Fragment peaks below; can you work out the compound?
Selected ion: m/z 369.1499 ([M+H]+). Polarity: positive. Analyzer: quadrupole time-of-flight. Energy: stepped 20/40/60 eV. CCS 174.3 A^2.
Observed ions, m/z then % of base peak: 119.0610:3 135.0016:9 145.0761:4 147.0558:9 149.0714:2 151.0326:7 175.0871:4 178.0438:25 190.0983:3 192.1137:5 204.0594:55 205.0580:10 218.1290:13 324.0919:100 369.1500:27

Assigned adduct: [M+H]+. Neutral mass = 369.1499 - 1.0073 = 368.1426 Da.
Within 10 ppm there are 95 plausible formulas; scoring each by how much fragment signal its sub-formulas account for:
C15H21FN6O2S -1.2 ppm, 96%
C18H20N6OS +1.9 ppm, 96%
C17H22ClFN4O2 +3.0 ppm, 92%
C16H22FN4O3P +3.4 ppm, 86%
Coverage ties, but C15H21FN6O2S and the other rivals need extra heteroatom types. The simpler C18H20N6OS is right (+1.9 ppm; RDBE 12).
Top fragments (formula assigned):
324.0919 C16H14N5OS+, loss of dimethylamine or ethylamine (C2H7N)
218.1290 C12H16N3O+, loss of C6H5N3S
204.0594 C10H10N3S+, loss of C8H11N3O
192.1137 C10H14N3O+, loss of C8H7N3S
178.0438 C8H8N3S+, loss of C10H13N3O
175.0871 C10H11N2O+, loss of C8H10N4S
147.0558 C8H7N2O+, loss of C10H14N4S
145.0761 C9H9N2+, loss of C9H12N4OS
135.0016 C6H3N2S+, loss of C12H18N4O
Which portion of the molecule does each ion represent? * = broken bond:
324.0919 *C(=O)c1ccc(N2CCN(c3ncnc4sccc34)CC2)nc1
218.1290 *CCN(CC*)c1ccc(C(=O)NCC)cn1
204.0594 *CCN(CC*)c1ncnc2sccc12
147.0558 *c1ccc(C(=O)NCC)cn1
The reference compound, CCNC(=O)c1ccc(N2CCN(c3ncnc4sccc34)CC2)nc1, has the formula C18H20N6OS.
